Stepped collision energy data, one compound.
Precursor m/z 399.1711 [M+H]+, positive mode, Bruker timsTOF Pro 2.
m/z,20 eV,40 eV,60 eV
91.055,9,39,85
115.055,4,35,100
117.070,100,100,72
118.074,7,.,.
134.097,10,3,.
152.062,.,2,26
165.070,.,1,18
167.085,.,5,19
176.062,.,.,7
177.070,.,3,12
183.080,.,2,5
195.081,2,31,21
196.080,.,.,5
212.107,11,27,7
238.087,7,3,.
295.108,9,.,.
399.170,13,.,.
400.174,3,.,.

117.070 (C9H9+) rules the low-energy spectrum, and 115.055 (C9H7+) rules the high-energy one.
1. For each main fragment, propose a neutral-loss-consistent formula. 212.107 C14H14NO+, 195.081 C14H11O+, 177.070 C14H9+, 167.085 C13H11+, 165.070 C13H9+, 152.062 C12H8+, 117.070 C9H9+, 115.055 C9H7+
2. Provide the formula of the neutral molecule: C25H22N2O3
3. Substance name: N-({bicyclo[4.2.0]octa-1,3,5-trien-7-yl}methyl)-N'-[3-(2,3-dihydro-1-benzofuran-5-yl)phenyl]ethanediamide
4. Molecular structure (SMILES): C1c2ccccc2C1CNC(=O)C(=O)Nc1cccc(-c2ccc3c(c2)CCO3)c1
